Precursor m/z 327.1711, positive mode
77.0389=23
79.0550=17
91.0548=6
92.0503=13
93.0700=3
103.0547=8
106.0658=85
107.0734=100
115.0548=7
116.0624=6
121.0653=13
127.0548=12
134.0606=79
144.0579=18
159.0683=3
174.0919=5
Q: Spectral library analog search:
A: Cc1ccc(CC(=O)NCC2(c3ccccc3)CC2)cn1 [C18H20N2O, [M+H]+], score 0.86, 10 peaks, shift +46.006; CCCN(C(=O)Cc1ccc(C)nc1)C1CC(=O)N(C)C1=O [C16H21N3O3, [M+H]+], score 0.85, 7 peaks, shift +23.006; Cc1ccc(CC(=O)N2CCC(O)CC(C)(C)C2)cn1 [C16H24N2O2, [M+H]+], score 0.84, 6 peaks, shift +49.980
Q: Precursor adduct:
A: [M+H]+
Q: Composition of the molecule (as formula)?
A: C19H22N2O3
Q: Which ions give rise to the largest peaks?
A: 144.0579 C10H8O+, 134.0606 C8H8NO+, 121.0653 C8H9O+, 107.0734 C7H9N+, 106.0658 C7H8N+, 92.0503 C6H6N+, 79.0550 C6H7+, 77.0389 C6H5+
Q: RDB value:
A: 10
Q: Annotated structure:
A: COc1cccc(C2CC(O)CN2C(=O)Cc2ccc(C)nc2)c1
Q: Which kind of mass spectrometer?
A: Bruker timsTOF Pro 2
Q: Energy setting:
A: 60 eV
Q: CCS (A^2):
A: 179.5
